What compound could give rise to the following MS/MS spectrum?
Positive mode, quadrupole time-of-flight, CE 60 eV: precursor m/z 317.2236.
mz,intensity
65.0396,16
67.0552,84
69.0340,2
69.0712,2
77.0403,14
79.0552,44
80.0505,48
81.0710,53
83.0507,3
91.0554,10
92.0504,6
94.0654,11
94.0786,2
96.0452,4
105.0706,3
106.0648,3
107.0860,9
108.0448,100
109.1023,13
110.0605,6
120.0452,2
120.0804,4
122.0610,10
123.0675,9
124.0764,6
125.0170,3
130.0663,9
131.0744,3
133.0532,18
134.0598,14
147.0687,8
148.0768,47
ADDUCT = [M+H]+
FORMULA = C19H28N2O2
RDBE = 7
GROUPS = secondary amine; pyridine
SMILES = c1cc(CNC2CC3CCCCC32)c(OCC2CCOC2)cn1
